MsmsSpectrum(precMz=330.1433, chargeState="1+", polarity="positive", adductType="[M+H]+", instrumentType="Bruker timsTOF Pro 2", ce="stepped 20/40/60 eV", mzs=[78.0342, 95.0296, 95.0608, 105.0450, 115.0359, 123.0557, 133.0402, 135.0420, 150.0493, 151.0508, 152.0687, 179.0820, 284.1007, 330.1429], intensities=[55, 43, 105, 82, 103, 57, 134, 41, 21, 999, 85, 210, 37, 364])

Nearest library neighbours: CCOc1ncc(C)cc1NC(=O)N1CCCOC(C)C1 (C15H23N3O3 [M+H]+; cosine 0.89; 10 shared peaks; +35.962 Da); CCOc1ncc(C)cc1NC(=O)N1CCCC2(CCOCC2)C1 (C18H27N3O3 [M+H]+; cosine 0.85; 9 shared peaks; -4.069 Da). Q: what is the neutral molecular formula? C15H18F3N3O2. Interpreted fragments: 179.0820 C9H11N2O2+, 152.0687 C6H9F3N+, 151.0508 C7H7N2O2+, 115.0359 C6H5F2+, 95.0608 C5H7N2+. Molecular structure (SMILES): CCOc1ncc(C)cc1NC(=O)N1CC2C(C1)C2C(F)(F)F. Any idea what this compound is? (1R,5S,6R)-N-(2-ethoxy-5-methylpyridin-3-yl)-6-(trifluoromethyl)-3-azabicyclo[3.1.0]hexane-3-carboxamide.
